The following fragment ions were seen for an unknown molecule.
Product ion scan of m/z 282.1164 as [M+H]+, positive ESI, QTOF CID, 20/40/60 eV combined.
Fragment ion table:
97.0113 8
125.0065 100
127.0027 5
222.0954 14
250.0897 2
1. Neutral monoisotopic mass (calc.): 281.1086
2. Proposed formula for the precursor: C14H20NO3S+
3. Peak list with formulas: 222.0954 C12H16NOS+, 125.0065 C6H5OS+, 97.0113 C5H5S+
4. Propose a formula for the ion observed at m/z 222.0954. C12H16NOS+
5. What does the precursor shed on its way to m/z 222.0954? C2H4O2
6. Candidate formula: C14H19NO3S
7. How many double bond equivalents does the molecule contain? 6
8. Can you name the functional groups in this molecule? ester, amide, methoxy, thiophene
9. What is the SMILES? COC(=O)C1(NC(=O)c2sccc2C)CCCCC1
